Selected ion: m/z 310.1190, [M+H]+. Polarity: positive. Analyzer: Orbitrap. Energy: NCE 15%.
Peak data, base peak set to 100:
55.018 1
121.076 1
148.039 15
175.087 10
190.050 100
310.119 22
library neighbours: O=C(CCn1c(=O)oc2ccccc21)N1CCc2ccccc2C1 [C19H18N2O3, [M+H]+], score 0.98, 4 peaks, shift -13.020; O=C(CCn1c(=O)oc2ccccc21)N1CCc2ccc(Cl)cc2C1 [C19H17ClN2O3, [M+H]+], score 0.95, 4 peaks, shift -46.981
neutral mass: 309.1113
formula: C17H15N3O3
fragments: 190.050 C10H8NO3+; 175.087 C10H11N2O+; 148.039 C8H6NO2+
rdbe: 12
smiles: O=C(CCn1c(=O)oc2ccccc21)NN=Cc1ccccc1
